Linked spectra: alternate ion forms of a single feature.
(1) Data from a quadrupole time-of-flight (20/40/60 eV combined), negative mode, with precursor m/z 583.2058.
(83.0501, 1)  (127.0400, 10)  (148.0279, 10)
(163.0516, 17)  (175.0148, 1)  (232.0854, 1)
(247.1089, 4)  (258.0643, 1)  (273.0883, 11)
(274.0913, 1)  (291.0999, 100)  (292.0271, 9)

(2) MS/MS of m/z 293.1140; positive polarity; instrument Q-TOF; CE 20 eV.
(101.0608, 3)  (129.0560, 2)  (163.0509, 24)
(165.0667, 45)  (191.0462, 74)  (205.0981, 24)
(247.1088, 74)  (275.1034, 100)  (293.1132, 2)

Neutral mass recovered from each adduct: 292.1065 from 583.2058 as [2M-H]-, 292.1067 from 293.1140 as [M+H]+.
Predicted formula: C14H16N2O5. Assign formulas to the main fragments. from the [M+H]+ precursor, 275.1034 C14H15N2O4+; 247.1088 C13H15N2O3+; 191.0462 C9H7N2O3+; 165.0667 C8H9N2O2+; 163.0509 C8H7N2O2+. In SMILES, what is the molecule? Cn1c(=O)oc2cc(NC(=O)CC(C)(C)C(=O)O)ccc21.
